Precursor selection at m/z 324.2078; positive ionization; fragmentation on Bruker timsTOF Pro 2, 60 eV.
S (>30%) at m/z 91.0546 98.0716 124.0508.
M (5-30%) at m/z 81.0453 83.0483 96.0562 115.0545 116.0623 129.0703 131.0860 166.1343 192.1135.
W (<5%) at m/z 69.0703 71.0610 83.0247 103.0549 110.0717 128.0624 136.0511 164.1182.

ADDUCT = [M+H]+
FORMULA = C20H25N3O
SMILES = C1CCC(c2cc(NC(=O)CC3CC3c3ccccc3)n(C)n2)C1
